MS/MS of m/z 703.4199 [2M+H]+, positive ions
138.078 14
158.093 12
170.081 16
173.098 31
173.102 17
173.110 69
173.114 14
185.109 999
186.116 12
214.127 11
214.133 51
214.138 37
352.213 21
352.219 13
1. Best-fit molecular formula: C20H25N5O
2. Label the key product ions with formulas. 214.133 C13H16N3+; 185.109 C12H13N2+
3. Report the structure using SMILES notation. Cc1nn(-c2ccccc2)c(C)c1CNCC1CCOC1c1cn[nH]c1
4. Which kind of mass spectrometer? Bruker timsTOF Pro 2
5. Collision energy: 60 eV
6. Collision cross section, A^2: 263.8
